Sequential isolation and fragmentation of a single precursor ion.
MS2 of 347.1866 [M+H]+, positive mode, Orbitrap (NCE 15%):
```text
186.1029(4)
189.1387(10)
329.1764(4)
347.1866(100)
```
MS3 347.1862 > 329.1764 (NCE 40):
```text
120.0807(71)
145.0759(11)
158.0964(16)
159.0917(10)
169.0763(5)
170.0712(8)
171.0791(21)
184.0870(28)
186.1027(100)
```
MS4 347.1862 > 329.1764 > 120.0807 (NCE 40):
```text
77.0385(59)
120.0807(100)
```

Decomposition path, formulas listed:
C21H23N4O+ -(H2O)-> C21H21N4+ -(C13H11N3)-> C8H10N+
formula: C21H22N4O
smiles: O=C(Cc1ccc2[nH]ncc2c1)N1CC2CN(c3ccccc3)CC2C1
